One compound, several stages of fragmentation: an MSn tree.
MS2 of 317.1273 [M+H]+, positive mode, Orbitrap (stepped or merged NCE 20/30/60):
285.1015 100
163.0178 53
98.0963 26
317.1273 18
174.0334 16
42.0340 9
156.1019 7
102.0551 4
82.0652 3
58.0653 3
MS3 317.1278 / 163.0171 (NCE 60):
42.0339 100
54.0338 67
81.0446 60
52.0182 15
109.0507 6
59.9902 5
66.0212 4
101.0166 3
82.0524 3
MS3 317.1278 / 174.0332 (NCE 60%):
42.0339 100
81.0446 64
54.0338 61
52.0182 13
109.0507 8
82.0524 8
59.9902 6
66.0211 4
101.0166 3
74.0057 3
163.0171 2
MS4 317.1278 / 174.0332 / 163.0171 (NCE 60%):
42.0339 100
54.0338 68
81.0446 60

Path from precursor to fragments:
C12H21N4O4S+, minus C7H13NO2 gives C5H8N3O2S+
1. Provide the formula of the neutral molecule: C12H20N4O4S
2. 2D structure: COC(=O)N1CCC(CNS(=O)(=O)c2cn(C)cn2)CC1
